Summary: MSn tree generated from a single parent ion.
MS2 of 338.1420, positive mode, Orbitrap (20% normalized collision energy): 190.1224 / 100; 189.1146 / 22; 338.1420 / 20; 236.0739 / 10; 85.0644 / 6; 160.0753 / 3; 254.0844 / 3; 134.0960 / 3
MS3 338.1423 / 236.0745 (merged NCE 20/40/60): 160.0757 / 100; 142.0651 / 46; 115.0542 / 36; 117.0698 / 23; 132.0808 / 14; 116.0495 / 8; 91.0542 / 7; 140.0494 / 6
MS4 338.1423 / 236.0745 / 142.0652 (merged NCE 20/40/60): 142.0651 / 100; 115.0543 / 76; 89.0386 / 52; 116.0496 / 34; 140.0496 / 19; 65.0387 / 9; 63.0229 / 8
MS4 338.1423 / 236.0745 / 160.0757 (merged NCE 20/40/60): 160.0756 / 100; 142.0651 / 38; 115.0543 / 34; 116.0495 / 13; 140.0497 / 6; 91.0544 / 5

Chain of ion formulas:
C17H24NO4S+, minus C5H10O2 gives C12H14NO2S+, minus C2H6O2S gives C10H8N+
C17H24NO4S+, minus C5H10O2 gives C12H14NO2S+, minus C2H4OS gives C10H10NO+
1. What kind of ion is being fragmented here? [M+H]+
2. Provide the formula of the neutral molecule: C17H23NO4S
3. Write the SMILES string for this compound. CC(C(=O)N1CCc2ccccc2C1)S(=O)(=O)C1CCOCC1
